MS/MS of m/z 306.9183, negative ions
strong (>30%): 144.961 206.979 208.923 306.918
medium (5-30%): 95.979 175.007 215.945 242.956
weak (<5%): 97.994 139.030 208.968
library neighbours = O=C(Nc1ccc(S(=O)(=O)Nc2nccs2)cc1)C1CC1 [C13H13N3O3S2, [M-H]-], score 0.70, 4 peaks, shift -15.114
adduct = [M-H]-
formula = C9H6Cl2N2O2S2
smiles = O=S(=O)(Nc1nccs1)c1cc(Cl)ccc1Cl
instrument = Orbitrap ID-X, MSn scans merged into one pseudo-MS2
collision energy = NCE 20/30/40/60 merged
